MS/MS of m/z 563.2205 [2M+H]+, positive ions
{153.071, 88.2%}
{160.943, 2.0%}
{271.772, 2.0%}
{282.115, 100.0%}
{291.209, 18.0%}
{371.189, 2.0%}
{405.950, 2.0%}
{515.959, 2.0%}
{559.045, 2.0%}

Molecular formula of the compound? C14H16FNO4. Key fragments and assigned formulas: 153.071 C9H10FO+. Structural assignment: COc1ccc(C(C)N2CC(C(=O)O)CC2=O)cc1F. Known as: 1-[1-(3-fluoro-4-methoxyphenyl)ethyl]-5-oxopyrrolidine-3-carboxylic acid. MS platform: Bruker timsTOF Pro 2. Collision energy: 20 eV. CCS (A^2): 224.1.
